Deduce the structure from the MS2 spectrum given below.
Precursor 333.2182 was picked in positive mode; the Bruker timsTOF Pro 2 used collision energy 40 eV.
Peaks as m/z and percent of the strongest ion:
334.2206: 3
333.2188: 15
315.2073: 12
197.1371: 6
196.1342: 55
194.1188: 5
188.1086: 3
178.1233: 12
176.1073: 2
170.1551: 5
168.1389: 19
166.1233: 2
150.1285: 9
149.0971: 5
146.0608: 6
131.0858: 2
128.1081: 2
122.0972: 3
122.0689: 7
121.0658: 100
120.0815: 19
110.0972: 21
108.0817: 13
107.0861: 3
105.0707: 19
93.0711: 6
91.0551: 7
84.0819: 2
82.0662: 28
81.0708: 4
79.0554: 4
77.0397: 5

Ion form [M+H]+; neutral M computed as 333.2182 - 1.0073 = 332.2109.
Considering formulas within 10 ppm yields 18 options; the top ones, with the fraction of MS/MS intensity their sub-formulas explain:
C12H28N8OS +0.7 ppm, 93%
C19H28N2O3 +2.8 ppm, 97%
C13H29N6O2P +5.9 ppm, 93%
C12H25FN8O2 +7.4 ppm, 92%
The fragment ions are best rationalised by C19H28N2O3 (delta +2.8 ppm, RDBE 7).
Fragment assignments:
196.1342 C11H18NO2+, loss of C8H11NO
168.1389 C10H18NO+, loss of C9H11NO2
121.0658 C8H9O+, loss of C11H20N2O2
120.0815 C8H10N+, loss of C11H19NO3
110.0972 C7H12N+, loss of C12H17NO3
105.0707 C8H9+, loss of C11H20N2O3
82.0662 C5H8N+, loss of C14H21NO3
Each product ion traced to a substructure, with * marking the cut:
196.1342 *C(=O)C1CCOC1CC1CCNCC1
168.1389 *C1CCOC1CC1CCNCC1
121.0658 *Cc1cccc(CO)c1
120.0815 *Cc1cccc(CN*)c1
Verdict: O=C(NCc1cccc(CO)c1)C1CCOC1CC1CCNCC1 (formula C19H28N2O3).
